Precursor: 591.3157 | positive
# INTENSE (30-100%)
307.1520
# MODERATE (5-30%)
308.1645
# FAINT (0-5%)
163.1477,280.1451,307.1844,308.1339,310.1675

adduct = [2M+Na]+
neutral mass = 284.1637
formula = C16H20N4O
precursor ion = C32H40N8NaO2+
smiles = Cc1ccccc1-n1cc(CN2CC(O)C3(CC3)C2)nn1
instrument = Bruker timsTOF Pro 2
collision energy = 20 eV
ccs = 241.8
